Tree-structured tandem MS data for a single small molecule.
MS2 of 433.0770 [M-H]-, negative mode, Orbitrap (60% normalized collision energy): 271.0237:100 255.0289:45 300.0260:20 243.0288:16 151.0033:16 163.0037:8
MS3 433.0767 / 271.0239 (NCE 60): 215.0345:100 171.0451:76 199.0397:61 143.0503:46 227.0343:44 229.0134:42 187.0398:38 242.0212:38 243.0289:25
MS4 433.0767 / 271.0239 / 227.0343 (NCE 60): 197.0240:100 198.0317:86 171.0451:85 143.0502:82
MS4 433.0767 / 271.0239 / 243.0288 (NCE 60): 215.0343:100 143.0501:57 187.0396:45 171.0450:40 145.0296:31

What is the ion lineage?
C20H17O11-, minus C6H10O5 gives C14H7O6-, minus CO2 gives C13H7O4-
C20H17O11-, minus C6H10O5 gives C14H7O6-, minus CO gives C13H7O5-
FORMULA	C20H18O11
CLASS	Phenylpropanoids and polyketides > Flavonoids > Flavonoid glycosides
NP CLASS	Shikimates and Phenylpropanoids; Flavonoids; Flavonols
SMILES	O=c1c(OC2OC(CO)C(O)C2O)c(-c2ccc(O)c(O)c2)oc2cc(O)cc(O)c12
NAME	Avicularin
